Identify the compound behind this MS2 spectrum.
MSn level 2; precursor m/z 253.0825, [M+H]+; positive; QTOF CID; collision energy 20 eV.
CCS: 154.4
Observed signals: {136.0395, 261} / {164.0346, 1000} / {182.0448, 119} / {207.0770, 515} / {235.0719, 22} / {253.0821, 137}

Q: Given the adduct [M+H]+, what is the neutral mass? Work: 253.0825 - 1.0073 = 252.0752 Da.
22 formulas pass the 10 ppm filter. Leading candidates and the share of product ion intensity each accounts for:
C11H12N2O5 +2.4 ppm, 100%
C6H13ClN6O3 +5.8 ppm, 100%
C9H9FN6O2 -7.5 ppm, 94%
Parsimony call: C11H12N2O5 (+2.4 ppm, RDBE 7) beats C6H13ClN6O3, which covers the fragments equally but needs more heteroatom kinds.
Candidate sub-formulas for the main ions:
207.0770 C10H11N2O3+, loss of formic acid (or H2O + CO) (CH2O2)
164.0346 C8H6NO3+, loss of C3H7NO2
136.0395 C7H6NO2+, loss of C4H7NO3
For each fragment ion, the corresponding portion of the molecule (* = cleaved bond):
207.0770 *C(C)NC(=O)c1ccc2c(n1)OCCO2
164.0346 *C(=O)c1ccc2c(n1)OCCO2
136.0395 *c1ccc2c(n1)OCCO2
On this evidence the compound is (2S)-2-({2H,3H-[1,4]dioxino[2,3-b]pyridin-6-yl}formamido)propanoic acid (C11H12N2O5), SMILES CC(NC(=O)c1ccc2c(n1)OCCO2)C(=O)O.
